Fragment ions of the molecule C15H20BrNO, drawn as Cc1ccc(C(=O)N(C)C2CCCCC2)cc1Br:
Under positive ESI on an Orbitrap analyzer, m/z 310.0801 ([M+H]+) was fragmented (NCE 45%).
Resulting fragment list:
**30-100%** 58.028 [C2H4NO+]	196.959 [C8H6BrO+]	228.002 [C9H11BrNO+]
**5-30%** 55.054 [C4H7+]	83.085 [C6H11+]	170.980 [C7H8Br+]	209.991 [C9H9BrN+]
**0-5%** 92.062 [C7H8+]	310.081 [C15H21BrNO+]
